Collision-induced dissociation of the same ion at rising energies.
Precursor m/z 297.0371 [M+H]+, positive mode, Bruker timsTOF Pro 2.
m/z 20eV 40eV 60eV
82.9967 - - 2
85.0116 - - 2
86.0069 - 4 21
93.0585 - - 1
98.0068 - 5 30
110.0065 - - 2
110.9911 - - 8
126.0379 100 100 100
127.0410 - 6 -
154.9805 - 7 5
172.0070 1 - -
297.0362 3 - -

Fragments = 126.0379 C6H8NS+, 98.0068 C4H4NS+, 86.0069 C3H4NS+
Formula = C12H12N2O3S2
Smiles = CC(C)(NC(=O)c1ccc(C(=O)O)s1)c1nccs1
